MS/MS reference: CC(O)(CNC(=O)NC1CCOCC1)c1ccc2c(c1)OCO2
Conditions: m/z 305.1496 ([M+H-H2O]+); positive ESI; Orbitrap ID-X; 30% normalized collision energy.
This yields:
85.0644:7[C5H9O+] 102.0910:27[C5H12NO+] 131.0489:5[C9H7O+] 148.0754:2[C9H10NO+] 178.0863:100[C10H12NO2+]
